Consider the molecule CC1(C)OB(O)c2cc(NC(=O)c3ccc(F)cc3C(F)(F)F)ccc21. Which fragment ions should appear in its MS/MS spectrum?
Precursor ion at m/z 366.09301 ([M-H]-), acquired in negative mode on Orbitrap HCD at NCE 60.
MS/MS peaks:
42.99938:76[BO2-] 143.01134:146[C7H2F3-] 163.01775:999[C7H3F4-] 187.04423:61 202.06802:200[C10H9BNO3-] 219.03439:75
